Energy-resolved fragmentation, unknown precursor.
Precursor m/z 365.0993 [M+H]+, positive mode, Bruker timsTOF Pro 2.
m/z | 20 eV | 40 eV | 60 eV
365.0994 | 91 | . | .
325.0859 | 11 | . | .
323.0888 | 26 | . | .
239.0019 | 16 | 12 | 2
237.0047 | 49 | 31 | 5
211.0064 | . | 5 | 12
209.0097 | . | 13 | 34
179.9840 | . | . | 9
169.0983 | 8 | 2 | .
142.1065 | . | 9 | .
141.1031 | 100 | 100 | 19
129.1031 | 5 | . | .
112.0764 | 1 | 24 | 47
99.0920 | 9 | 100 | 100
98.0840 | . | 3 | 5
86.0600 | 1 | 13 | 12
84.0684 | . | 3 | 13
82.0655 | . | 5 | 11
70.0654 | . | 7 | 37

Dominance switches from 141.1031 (C7H13N2O+) to 99.0920 (C5H11N2+) across the collision energy range.
Interpreted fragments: 323.0888 C12H15ClF3N4O+; 237.0047 C8H5ClF3N2O+; 141.1031 C7H13N2O+; 112.0764 C6H10NO+; 99.0920 C5H11N2+; 86.0600 C4H8NO+; 84.0684 C4H8N2+; 82.0655 C5H8N+. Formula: C14H16ClF3N4O2. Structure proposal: CC(=O)N1CCN(CC(=O)Nc2ncc(C(F)(F)F)cc2Cl)CC1. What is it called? 2-(4-acetylpiperazin-1-yl)-N-[3-chloro-5-(trifluoromethyl)pyridin-2-yl]acetamide.
